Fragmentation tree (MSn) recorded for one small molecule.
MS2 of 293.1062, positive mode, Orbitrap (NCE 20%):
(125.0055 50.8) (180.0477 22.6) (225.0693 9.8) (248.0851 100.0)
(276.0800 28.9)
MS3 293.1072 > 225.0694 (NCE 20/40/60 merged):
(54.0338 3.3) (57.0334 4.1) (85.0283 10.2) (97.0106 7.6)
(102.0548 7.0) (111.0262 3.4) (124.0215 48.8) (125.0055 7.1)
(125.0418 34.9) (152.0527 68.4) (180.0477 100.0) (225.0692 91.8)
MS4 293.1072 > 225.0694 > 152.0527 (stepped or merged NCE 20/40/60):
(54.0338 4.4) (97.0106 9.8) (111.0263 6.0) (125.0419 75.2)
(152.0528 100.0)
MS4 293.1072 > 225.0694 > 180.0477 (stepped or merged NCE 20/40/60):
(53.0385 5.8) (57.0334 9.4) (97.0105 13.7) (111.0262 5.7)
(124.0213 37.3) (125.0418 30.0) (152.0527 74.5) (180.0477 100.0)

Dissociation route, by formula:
C13H17N4O2S+ -(C3H4N2)-> C10H13N2O2S+ -(C2H3NO2)-> C8H10NS+
C13H17N4O2S+ -(C3H4N2)-> C10H13N2O2S+ -(CH3NO)-> C9H10NOS+
Adduct	[M+H]+
Formula	C13H16N4O2S
Smiles	Cc1csc(C(=O)NC(C)(Cn2cccn2)C(N)=O)c1
